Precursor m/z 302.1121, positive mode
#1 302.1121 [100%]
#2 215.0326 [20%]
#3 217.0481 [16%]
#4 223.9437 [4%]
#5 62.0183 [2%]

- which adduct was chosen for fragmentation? [M+H]+
- Formula: C16H16FN3S
- Assign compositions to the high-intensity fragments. 217.0481 C13H10FS+; 215.0326 C13H8FS+
- In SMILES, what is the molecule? Fc1ccc(Sc2ccccc2CNC2=NCCN2)cc1
- State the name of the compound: N-(4,5-dihydro-1H-imidazol-2-yl)-N-{2-[(4-fluorophenyl)sulfanyl]benzyl}amine
- Instrument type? Orbitrap ID-X
- Collision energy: NCE 20
